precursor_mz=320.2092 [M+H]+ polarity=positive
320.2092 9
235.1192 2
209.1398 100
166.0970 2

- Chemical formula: C16H25N5O2
- Substructures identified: urea, piperazine
- Structure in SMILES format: CCOc1ccc(N2CCN(C(=O)NC3CCCC3)CC2)nn1
- Instrument: Orbitrap ID-X
- Energy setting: NCE 20%
